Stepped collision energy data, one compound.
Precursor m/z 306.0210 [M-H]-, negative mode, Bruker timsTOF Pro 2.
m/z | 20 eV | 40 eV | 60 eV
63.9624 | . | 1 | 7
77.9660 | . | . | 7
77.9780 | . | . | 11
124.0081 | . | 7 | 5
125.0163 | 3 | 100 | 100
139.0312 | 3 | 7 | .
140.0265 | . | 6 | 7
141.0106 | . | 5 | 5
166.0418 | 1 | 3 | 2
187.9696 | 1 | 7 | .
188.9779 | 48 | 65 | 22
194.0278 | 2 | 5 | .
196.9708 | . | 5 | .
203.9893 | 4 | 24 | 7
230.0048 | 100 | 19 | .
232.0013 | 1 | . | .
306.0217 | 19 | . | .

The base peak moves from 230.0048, C9H9ClNO2S-, at the lowest energy to 125.0163, C7H6Cl-, at the highest.
Formula	C11H14ClNO5S
Smiles	COCC(NS(=O)(=O)c1ccc(Cl)c(C)c1)C(=O)O
